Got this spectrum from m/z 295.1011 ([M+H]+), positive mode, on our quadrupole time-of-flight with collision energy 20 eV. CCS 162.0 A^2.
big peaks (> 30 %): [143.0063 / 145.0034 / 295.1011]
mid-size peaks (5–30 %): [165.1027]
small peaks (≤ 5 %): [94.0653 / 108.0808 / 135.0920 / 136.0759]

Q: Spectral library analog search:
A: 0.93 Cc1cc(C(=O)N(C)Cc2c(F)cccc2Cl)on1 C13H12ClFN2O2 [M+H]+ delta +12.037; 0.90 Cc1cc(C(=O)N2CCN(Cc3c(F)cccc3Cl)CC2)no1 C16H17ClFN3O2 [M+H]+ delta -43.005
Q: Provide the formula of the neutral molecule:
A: C15H16ClFN2O
Q: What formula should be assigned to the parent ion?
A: C15H17ClFN2O+
Q: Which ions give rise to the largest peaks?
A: 165.1027 C9H13N2O+, 143.0063 C7H5ClF+
Q: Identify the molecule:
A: N-[(2-chloro-6-fluorophenyl)methyl]-1-cyano-N-methylcyclopentane-1-carboxamide
Q: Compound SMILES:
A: CN(Cc1c(F)cccc1Cl)C(=O)C1(C#N)CCCC1
